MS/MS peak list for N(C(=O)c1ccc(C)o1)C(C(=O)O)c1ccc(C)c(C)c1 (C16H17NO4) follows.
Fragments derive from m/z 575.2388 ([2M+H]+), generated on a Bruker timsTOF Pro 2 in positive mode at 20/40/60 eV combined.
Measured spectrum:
strong (>30%): 163.076 [C10H11O2+] 288.123 [C16H18NO4+]
medium (5-30%): 109.029 [C6H5O2+] 135.081 [C9H11O+] 139.041 242.118 [C15H16NO2+]
weak (<5%): 105.068 [C8H9+] 107.086 [C8H11+] 121.064 [C8H9O+] 126.055 [C6H8NO2+] 134.096 [C9H12N+]
Collision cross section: 238.8
